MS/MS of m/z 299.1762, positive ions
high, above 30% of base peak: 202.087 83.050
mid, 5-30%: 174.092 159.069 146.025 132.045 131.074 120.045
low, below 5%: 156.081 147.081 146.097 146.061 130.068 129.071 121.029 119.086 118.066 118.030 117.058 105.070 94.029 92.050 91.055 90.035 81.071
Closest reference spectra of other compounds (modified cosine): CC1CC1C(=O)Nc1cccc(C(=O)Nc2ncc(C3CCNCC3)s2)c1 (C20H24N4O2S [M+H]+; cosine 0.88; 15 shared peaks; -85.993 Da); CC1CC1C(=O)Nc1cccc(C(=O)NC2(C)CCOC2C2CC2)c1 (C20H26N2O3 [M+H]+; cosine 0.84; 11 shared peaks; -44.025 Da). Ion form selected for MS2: [M+H-CH3OH]+. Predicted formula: C19H26N2O3. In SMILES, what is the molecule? COC(C)(CNC(=O)c1cccc(NC(=O)C2CC2C)c1)C1CC1. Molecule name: N-(2-cyclopropyl-2-methoxypropyl)-3-(2-methylcyclopropaneamido)benzamide. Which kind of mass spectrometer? Bruker timsTOF Pro 2. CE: 40 eV.
